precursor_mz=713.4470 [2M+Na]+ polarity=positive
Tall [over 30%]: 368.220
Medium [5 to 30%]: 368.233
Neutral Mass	345.2304
Formula	C21H31NO3
Instrument	Bruker timsTOF Pro 2
Collision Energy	20 eV
